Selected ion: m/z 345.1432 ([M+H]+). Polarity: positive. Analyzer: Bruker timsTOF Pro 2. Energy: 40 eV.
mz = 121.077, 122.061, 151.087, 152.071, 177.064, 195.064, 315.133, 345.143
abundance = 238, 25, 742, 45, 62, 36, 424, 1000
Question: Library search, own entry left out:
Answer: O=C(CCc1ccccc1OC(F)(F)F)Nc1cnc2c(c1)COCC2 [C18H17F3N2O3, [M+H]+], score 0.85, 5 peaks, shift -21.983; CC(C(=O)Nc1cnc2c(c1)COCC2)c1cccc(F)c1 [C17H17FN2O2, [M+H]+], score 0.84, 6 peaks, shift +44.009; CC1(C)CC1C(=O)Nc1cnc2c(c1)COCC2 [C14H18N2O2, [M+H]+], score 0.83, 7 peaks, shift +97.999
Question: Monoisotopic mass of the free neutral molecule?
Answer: 344.1348
Question: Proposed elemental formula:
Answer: C16H19F3N2O3
Question: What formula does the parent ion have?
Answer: C16H20F3N2O3+
Question: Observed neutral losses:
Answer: CH2O (formaldehyde) to 315.133
Question: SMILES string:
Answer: FC(F)(F)C1CCC(CCC(=O)Nc2cnc3c(c2)COCC3)O1
